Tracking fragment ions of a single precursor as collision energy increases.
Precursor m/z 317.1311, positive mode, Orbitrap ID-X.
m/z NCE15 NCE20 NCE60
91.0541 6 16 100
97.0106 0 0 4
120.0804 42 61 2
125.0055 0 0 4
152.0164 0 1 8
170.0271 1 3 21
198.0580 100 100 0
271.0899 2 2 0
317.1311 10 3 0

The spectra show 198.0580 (C9H12NO2S+) as the strongest signal at low energy, with 91.0541 (C7H7+) taking its place at high energy.
adduct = [M+H]+
formula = C17H20N2O2S
class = Organoheterocyclic compounds > Thienopyridines
smiles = CCOC(=O)c1c(N)sc2c1CCN(Cc1ccccc1)C2
name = Tinoridine
